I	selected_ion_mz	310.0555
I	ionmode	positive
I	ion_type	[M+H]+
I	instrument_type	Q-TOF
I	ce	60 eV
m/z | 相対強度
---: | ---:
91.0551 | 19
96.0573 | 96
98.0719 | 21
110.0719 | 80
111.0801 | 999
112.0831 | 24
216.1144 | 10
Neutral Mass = 309.0477
Formula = C13H16BrN3O
Precursor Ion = C13H17BrN3O+
Groups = benzene ring, aryl bromide
Smiles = Cc1cc(OCc2nnc(C)n2C)cc(C)c1Br
